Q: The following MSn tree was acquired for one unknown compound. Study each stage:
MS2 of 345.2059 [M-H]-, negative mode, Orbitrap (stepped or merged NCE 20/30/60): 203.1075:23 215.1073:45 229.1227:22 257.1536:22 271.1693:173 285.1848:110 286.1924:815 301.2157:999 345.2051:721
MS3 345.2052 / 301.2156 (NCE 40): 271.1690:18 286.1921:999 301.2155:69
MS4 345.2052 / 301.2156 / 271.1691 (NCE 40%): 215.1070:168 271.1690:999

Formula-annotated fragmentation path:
C21H29O4-, minus CO2 gives C20H29O2-, minus C2H6 gives C18H23O2-
Question: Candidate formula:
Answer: C21H30O4
Question: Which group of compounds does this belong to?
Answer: Diterpenoids
Question: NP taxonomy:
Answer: Terpenoids / Diterpenoids / Abietane diterpenoids
Question: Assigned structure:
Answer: COC(=O)C12CCCC(C)(C)C1CCc1cc(C(C)C)c(O)c(O)c12
Question: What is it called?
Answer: Methyl Carnosate
